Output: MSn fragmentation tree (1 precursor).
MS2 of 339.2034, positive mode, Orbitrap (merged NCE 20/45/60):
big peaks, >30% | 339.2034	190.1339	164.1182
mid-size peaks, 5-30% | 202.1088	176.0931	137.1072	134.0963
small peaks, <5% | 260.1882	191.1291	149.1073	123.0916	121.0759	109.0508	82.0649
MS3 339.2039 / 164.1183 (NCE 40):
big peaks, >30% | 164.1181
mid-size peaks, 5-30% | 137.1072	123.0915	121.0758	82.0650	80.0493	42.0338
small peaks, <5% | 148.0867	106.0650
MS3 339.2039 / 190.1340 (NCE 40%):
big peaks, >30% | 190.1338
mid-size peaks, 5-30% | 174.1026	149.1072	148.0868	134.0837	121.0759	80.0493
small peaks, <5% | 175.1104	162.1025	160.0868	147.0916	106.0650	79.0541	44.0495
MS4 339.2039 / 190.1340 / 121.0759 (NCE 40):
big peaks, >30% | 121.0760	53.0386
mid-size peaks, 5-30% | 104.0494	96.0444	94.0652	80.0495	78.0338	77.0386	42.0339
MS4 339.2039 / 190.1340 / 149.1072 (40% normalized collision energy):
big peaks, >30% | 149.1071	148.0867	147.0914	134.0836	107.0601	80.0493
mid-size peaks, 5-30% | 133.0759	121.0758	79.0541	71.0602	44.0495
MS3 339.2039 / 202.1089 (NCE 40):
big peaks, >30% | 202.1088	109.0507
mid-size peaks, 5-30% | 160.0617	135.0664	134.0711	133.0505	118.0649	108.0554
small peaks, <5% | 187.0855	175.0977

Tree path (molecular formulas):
C17H23N8+, minus C8H9N5 gives C9H14N3+
C17H23N8+, minus C6H7N5 gives C11H16N3+, minus C4H7N gives C7H9N2+
C17H23N8+, minus C6H7N5 gives C11H16N3+, minus C2H3N gives C9H13N2+
C17H23N8+, minus C7H11N3 gives C10H12N5+
1. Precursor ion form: [M+H]+
2. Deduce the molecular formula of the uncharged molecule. C17H22N8
3. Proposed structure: Cc1cc(N2CCN(c3nc(C)nc(C)c3C)CC2)n2ncnc2n1
